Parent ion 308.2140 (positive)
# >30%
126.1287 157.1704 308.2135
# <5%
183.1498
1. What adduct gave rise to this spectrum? [M+H]+
2. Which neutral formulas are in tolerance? C17H26FN3O (+2.4 ppm), C9H25N9O3 (-4.3 ppm), C17H29N3S (-4.9 ppm), C10H23F2N9 (+7.4 ppm); 11 CHNOPSFCl formulas within 10 ppm
3. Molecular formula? C17H26FN3O
4. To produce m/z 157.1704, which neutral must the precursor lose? C8H6FNO
5. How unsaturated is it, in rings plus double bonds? 6
6. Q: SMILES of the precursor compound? CCCN1CCC(N(C)C(=O)NCc2ccccc2F)CC1
7. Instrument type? Bruker timsTOF Pro 2
8. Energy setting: 20 eV
9. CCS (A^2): 173.0
